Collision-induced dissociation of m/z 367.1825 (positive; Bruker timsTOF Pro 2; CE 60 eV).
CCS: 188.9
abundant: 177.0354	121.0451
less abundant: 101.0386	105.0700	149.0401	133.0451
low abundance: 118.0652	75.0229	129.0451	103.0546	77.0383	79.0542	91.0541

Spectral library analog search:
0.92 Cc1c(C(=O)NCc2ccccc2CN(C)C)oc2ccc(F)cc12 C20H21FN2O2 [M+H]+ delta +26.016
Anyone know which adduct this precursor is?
[M+H]+
Candidate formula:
C22H23FN2O2
What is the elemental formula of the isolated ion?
C22H24FN2O2+
Chemical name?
5-fluoro-3-methyl-N-({2-[(pyrrolidin-1-yl)methyl]phenyl}methyl)-1-benzofuran-2-carboxamide
Best-matching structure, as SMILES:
Cc1c(C(=O)NCc2ccccc2CN2CCCC2)oc2ccc(F)cc12
